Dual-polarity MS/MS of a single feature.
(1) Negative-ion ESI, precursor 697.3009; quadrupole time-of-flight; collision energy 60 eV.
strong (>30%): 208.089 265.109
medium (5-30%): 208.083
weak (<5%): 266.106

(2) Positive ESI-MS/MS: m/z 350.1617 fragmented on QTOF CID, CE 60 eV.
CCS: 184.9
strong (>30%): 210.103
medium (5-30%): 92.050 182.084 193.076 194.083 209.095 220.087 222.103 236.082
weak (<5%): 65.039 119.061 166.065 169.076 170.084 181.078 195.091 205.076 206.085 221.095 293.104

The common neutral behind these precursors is 349.1541 from 697.3009 as [2M-H]-; 349.1544 from 350.1617 as [M+H]+.
1. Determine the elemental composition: C19H19N5O2
2. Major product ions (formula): from the [2M-H]- precursor, 265.109 C15H13N4O-, 208.089 C13H10N3-
3. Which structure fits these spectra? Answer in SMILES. O=C(CNC(=O)NC1CC1)Nc1cccc(-c2nc3ccccc3[nH]2)c1
